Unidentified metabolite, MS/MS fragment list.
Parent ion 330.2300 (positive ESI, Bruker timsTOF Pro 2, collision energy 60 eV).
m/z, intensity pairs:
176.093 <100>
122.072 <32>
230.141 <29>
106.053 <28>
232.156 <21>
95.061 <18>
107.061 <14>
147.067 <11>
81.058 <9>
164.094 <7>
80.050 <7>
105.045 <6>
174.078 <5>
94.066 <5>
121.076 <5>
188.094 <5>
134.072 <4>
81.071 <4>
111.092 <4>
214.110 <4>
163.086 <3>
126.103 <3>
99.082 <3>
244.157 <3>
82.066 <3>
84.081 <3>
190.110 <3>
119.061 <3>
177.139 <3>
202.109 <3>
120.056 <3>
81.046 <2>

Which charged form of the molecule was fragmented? [M+H]+. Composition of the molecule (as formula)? C18H27N5O. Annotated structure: CC1CCN(c2nnc(-c3cccn3C)n2CC2(C)CCCO2)C1.
